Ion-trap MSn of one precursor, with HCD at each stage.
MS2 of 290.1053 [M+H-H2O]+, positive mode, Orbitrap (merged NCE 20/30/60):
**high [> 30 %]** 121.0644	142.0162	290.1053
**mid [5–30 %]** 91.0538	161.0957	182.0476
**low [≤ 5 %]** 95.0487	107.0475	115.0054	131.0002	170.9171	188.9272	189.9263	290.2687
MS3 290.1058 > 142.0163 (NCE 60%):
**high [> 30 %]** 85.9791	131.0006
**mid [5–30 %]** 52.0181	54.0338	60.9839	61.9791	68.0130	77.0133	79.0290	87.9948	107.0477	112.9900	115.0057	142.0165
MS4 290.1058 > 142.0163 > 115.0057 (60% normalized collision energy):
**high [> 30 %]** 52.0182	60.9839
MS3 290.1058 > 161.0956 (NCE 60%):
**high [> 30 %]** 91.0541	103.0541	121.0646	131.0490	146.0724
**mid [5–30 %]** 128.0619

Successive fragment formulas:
C15H17ClN3O+ -(C10H12O)-> C5H5ClN3+ -(CHN)-> C4H4ClN2+
C15H17ClN3O+ -(C4H4ClN3)-> C11H13O+
What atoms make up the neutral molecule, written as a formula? C15H18ClN3O2
Structure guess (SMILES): c1(OC)ccc(CC(C)(O)CNc2ncc(Cl)cn2)cc1
